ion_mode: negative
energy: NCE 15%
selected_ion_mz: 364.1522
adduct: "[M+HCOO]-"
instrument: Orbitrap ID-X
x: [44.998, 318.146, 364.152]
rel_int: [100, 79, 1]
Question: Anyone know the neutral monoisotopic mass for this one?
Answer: 319.1532
Question: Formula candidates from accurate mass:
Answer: C11H24F3N3O2S (-0.4 ppm), C9H18F5N7 (-1.2 ppm), C16H21N3O4 (+2.5 ppm), C13H25ClF3NO2 (+4.4 ppm); 16 CHNOPSFCl formulas within 5 ppm
Question: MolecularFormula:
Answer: C16H21N3O4
Question: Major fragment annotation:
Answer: 318.146 C16H20N3O4-
Question: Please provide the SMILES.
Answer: COc1cc(C(=O)NCCCn2ccnc2)cc(OC)c1OC
